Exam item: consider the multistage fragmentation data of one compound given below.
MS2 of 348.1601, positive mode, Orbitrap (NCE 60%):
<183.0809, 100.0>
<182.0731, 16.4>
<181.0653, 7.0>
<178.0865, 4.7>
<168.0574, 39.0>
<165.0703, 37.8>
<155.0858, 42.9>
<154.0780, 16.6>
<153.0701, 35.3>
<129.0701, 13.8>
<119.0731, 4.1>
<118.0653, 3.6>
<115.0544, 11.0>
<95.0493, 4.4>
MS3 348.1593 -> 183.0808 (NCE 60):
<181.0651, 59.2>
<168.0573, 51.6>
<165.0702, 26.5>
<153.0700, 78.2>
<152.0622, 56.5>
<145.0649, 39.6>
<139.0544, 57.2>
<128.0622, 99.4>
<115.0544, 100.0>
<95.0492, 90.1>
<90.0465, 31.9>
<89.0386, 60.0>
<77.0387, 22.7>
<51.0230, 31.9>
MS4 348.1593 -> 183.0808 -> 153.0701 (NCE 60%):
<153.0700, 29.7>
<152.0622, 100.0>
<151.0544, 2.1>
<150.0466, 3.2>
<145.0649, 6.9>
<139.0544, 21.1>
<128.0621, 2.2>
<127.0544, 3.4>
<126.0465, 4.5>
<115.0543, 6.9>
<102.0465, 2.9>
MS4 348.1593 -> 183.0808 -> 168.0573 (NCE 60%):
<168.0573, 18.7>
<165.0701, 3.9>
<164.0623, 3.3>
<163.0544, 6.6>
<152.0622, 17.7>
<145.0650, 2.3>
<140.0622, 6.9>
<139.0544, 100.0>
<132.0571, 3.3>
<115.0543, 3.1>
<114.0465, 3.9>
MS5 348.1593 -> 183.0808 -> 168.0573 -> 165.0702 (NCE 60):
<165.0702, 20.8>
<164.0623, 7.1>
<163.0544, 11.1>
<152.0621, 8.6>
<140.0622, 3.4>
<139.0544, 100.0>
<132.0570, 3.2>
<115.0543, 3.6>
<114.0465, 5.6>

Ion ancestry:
C22H22NO3+ -(C9H11NO2)-> C13H11O+ -(CH2O)-> C12H9+
C22H22NO3+ -(C9H11NO2)-> C13H11O+ -(CH3)-> C12H8O+
Which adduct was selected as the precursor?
[M+H]+
Formula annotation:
C22H21NO3
Tentative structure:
O=C(O)CCc1ccc(NCc2cccc(Oc3ccccc3)c2)cc1
